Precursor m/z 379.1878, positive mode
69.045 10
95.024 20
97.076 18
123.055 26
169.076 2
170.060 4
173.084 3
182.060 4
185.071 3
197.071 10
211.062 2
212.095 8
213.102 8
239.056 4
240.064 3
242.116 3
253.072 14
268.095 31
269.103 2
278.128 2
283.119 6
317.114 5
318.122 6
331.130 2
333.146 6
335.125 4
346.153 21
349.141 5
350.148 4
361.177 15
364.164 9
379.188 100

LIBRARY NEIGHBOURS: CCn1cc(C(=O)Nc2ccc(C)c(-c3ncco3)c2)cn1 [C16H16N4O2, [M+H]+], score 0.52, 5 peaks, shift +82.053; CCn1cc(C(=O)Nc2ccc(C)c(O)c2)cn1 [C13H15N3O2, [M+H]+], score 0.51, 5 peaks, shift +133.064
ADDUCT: [M+H]+
FORMULA: C20H22N6O2
NEUTRAL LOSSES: H2O (water) to 361.177
RDBE: 13
SMILES: C(C)n1nccc1C(=O)Nc1cc(-c2cc3c(OC)cccc3n2CC)[nH]n1
INSTRUMENT: Orbitrap ID-X, MSn scans merged into one pseudo-MS2
COLLISION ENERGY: NCE 20/40/45/60 merged
